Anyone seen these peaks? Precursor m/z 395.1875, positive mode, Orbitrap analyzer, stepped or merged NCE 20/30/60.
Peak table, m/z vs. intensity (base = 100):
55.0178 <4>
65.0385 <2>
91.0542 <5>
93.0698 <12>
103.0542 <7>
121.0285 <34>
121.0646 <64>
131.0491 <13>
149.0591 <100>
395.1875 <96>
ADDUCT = [M+H]+
FORMULA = C22H23FN4O2
RDBE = 13
SMILES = CCOc1ccccc1C(=O)N1CCN(c2nccn2-c2ccccc2F)CC1
